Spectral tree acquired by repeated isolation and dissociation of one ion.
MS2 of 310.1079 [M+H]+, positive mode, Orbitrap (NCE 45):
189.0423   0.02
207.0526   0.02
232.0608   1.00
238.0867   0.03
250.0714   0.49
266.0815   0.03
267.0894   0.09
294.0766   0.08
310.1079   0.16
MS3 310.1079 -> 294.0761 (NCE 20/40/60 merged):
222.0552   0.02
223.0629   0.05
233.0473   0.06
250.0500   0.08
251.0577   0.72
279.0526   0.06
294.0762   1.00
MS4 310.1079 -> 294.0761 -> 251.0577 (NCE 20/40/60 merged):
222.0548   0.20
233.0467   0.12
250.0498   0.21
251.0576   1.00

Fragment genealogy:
C18H16NO4+ -(CH4)-> C17H12NO4+ -(C2H3O)-> C15H9NO3+
Best-fit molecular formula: C18H15NO4. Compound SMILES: COc1cc(OC)c2c(=O)c(C(=O)c3ccccc3)c[nH]c2c1.
